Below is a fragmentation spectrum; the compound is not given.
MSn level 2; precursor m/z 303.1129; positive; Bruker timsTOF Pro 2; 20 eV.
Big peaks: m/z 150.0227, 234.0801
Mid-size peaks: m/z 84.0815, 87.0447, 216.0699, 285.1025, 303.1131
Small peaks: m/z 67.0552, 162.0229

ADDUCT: [M+H]+
NEUTRAL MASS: 302.1049
FRAGMENTS: 285.1025 C11H17N4O3S+, 234.0801 C9H16NO4S+, 216.0699 C9H14NO3S+, 150.0227 C4H8NO3S+, 87.0447 C4H7O2+, 84.0815 C5H10N+
FORMULA: C11H18N4O4S
GROUPS: carboxylic acid; sulfonamide; piperidine
NAME: 4-{[3-(1H-1,2,3-triazol-1-yl)piperidin-1-yl]sulfonyl}butanoic acid
SMILES: O=C(O)CCCS(=O)(=O)N1CCCC(n2ccnn2)C1
